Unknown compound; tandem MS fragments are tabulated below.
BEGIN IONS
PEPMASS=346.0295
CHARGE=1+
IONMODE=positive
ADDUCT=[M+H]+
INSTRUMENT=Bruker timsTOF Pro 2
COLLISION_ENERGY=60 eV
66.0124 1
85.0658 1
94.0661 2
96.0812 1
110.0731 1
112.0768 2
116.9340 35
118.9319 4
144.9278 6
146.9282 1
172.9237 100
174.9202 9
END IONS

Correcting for [M+H]+, the parent compound comes out at 346.0295 - 1.0073 = 345.0222 Da.
Allowing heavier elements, C13H16BrNO5 fits at +3.0 ppm (RDBE 6).
So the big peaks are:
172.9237 C5H2BrO2+, loss of C8H15NO3
144.9278 C4H2BrO+, loss of C9H15NO4
116.9340 C3H2Br+, loss of C10H15NO5
Candidate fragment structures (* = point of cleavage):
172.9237 *C(=O)c1ccc(Br)o1
144.9278 *c1ccc(Br)o1
Conclusion: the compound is O=C(O)CCN(CC1CCCO1)C(=O)c1ccc(Br)o1, formula C13H16BrNO5.
